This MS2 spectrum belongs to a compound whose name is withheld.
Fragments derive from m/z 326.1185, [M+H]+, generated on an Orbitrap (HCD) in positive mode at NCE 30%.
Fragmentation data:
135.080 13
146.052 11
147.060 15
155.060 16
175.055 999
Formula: C19H16FNO3
Smiles: O=C(O)c1ccc(CNCc2ccc(-c3ccccc3F)o2)cc1
